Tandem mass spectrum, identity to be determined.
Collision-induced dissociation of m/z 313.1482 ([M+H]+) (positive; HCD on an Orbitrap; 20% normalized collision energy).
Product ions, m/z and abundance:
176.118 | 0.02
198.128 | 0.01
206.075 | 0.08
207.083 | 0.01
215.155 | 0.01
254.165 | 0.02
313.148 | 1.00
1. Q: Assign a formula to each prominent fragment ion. 206.075 C10H12N3S+
2. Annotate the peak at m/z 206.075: C10H12N3S+
3. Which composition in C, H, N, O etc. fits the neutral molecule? C17H20N4S
4. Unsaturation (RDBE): 10
5. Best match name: {4-[(3-methylphenyl)imino]-2-thioxo-1,3-diazaspiro[4.5]dec-1-yl}acetonitrile
6. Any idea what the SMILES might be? Cc1cccc(NC2=NC(=S)N(CC#N)C23CCCCC3)c1
